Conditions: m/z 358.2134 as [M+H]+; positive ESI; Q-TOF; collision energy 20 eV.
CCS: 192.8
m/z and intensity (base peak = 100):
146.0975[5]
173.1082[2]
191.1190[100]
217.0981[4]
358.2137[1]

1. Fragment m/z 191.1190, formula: C11H15N2O+
2. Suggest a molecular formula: C20H27N3O3
3. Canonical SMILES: c1ccccc1N1CCCC(NC(=O)NC2CCCC3OCCC23)C1=O
